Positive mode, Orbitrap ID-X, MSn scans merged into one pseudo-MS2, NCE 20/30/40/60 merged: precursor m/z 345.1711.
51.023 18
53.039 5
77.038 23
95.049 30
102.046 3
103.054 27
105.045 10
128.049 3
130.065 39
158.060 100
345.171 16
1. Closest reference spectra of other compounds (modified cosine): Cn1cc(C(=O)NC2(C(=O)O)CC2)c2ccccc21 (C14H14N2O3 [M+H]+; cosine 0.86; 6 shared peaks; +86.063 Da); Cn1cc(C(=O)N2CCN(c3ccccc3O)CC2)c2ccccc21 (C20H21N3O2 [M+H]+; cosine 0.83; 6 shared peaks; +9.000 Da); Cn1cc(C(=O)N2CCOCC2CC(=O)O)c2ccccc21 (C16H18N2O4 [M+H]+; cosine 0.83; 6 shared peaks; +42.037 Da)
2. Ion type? [M+H]+
3. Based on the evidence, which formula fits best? C21H20N4O
4. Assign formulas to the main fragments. 158.060 C10H8NO+, 130.065 C9H8N+, 128.049 C9H6N+, 77.038 C6H5+, 53.039 C4H5+, 51.023 C4H3+
5. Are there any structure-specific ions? 130.065 = indolylmethyl (quinolinium), 77.038 = phenyl
6. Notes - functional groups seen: amide, benzene ring, indole, pyrrolidine, imidazole
7. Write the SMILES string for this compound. Cn1cc(C(=O)N2CCCC2c2nc3ccccc3[nH]2)c2ccccc21
